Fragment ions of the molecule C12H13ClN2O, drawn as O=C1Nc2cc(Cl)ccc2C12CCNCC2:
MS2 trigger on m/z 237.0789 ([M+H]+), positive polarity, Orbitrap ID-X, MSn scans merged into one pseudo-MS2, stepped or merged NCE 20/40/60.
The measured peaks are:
DOMINANT [> 30 %] | 190.042 / 237.079
INTERMEDIATE [5–30 %] | 56.049 / 128.062 / 154.065 / 155.060 / 155.073 / 164.026
